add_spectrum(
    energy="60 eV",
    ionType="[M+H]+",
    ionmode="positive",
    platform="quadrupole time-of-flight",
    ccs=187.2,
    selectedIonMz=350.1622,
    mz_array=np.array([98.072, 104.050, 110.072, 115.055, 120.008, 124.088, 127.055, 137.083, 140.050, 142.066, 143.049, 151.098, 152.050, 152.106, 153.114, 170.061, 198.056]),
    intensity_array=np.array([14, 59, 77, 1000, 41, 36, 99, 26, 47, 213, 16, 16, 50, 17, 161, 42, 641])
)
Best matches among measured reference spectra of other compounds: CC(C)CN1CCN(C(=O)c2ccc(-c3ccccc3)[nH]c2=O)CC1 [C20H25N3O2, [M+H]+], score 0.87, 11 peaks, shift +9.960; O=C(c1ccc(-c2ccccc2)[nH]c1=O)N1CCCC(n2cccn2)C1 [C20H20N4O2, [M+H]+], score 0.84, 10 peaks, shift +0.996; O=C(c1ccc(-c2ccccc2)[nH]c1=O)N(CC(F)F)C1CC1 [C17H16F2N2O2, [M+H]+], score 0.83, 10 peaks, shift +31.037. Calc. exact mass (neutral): 349.1539. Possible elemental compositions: C16H28FNO2S2 (+1.1 ppm), C19H19N5O2 (+3.0 ppm), C12H26ClF2N3O4 (-8.8 ppm); 53 CHNOPSFCl formulas within 10 ppm. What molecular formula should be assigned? C19H19N5O2. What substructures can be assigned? amide, benzene ring, pyridine. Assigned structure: c1cccc(-c2ccc(C(=O)N3CCn4c(CC)nnc4C3)c(=O)[nH]2)c1.
